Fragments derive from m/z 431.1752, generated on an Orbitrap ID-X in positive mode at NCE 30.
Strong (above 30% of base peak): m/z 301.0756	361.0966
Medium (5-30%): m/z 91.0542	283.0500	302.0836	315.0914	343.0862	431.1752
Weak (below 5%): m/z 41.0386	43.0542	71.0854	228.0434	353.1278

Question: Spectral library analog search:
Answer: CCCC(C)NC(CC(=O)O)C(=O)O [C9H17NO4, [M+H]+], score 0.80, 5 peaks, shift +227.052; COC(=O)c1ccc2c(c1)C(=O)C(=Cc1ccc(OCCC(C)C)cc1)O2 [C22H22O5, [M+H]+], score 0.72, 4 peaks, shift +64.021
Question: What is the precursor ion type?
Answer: [M+H]+
Question: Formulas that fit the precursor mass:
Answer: C21H26N4O4S (+1.0 ppm), C11H24F2N10O4S (+2.0 ppm), C19H33Cl2FO5 (-2.3 ppm), C20H31ClN2O4S (-3.2 ppm), C14H20F6N8O (+3.5 ppm); 93 CHNOPSFCl formulas within 5 ppm
Question: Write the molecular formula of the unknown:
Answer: C21H26N4O4S
Question: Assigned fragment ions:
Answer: 361.0966 C16H17N4O4S+, 343.0862 C16H15N4O3S+, 301.0756 C14H13N4O2S+
Question: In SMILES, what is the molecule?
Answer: CCCCCOC(=O)CSc1nc2c(c(=O)n(Cc3ccccc3)c(=O)n2C)n1C
